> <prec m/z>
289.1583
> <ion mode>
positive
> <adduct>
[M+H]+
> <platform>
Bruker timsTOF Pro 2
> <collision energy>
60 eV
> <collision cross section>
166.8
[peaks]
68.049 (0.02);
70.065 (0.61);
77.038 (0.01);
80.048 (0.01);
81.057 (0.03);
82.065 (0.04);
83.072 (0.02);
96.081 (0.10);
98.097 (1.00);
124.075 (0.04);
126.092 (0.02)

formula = C13H24N2O3S
smiles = CN1CCCC(C(=O)N2CCS(=O)(=O)C(C)(C)C2)C1
